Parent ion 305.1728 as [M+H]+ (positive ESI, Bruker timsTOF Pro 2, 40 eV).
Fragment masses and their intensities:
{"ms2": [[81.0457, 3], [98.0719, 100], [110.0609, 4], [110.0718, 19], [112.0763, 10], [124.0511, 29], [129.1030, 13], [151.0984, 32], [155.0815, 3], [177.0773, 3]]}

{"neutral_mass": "304.1648", "precursor_ion": "C14H21N6O2+", "fragments": "155.0815 C7H11N2O2+; 151.0984 C7H11N4+; 129.1030 C6H13N2O+; 124.0511 C5H6N3O+; 112.0763 C6H10NO+; 110.0718 C5H8N3+; 110.0609 C6H8NO+; 98.0719 C4H8N3+", "formula": "C14H20N6O2", "rdbe": "8", "groups": "lactam, nitrile, urea, pyrazole", "smiles": "Cc1cc(NC(=O)NCC2CC(=O)N(C)C2)nn1CCC#N"}
